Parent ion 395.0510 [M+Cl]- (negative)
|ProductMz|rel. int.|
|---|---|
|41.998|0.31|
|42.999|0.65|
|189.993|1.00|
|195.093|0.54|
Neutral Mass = 360.0815
Formula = C14H19BCl2N2O4
Fragments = 42.999 BO2-, 41.998 CNO-
Diagnostic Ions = 41.998 = cyanate
Smiles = CC(C)CC(NC(=O)CNC(=O)c1cc(Cl)ccc1Cl)B(O)O
Name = Ixazomib
Instrument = Orbitrap ID-X
Collision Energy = 60% (normalized)
